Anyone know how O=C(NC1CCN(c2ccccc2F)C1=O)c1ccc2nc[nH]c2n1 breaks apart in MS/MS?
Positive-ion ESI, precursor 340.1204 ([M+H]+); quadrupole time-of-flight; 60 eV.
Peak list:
77.039|0.071
91.030|0.033
95.029|0.045 C6H4F+
118.040|1.000 C6H4N3+
122.041|0.135 C7H5FN+
124.056|0.195 C7H7FN+
130.065|0.023 C9H8N+
135.048|0.034 C8H6FN+
136.051|0.032
145.051|0.052 C7H5N4+
150.072|0.031 C9H9FN+
Collision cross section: 180.6
